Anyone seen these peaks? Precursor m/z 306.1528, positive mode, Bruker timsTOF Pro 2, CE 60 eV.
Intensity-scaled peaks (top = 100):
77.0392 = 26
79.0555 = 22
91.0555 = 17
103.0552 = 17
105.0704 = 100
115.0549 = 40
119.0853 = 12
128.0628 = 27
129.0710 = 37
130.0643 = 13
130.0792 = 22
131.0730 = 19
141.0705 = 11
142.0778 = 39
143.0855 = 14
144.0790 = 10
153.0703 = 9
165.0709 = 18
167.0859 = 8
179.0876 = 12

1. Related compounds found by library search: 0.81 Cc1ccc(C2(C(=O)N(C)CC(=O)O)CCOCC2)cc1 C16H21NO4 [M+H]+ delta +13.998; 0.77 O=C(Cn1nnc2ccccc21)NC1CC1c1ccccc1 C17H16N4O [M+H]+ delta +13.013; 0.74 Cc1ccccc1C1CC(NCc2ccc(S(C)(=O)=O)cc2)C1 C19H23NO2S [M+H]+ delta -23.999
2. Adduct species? [M+H]+
3. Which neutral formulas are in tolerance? C17H23NO2S (+1.9 ppm), C15H22F3NS (+9.9 ppm), C12H21F2N5S (-10.0 ppm); 25 CHNOPSFCl formulas within 10 ppm
4. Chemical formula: C17H23NO2S
5. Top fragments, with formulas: 142.0778 C11H10+; 130.0792 C10H10+; 129.0710 C10H9+; 128.0628 C10H8+; 115.0549 C9H7+; 105.0704 C8H9+; 79.0555 C6H7+; 77.0392 C6H5+
6. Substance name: 3-methyl-2-(3-methylphenyl)-1-({spiro[2.2]pentan-1-yl}methanesulfonyl)azetidine
7. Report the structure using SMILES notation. Cc1cccc(C2C(C)CN2S(=O)(=O)CC2CC23CC3)c1
